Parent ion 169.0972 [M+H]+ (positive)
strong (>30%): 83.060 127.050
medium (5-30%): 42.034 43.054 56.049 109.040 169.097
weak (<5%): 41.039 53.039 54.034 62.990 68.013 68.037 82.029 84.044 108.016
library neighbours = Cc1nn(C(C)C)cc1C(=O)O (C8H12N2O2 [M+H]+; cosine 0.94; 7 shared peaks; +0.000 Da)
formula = C8H12N2O2
smiles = n1cc(C(=O)O)c(C)n1C(C)C
instrument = Orbitrap ID-X, MSn scans merged into one pseudo-MS2
collision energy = merged NCE 20/30/40/60
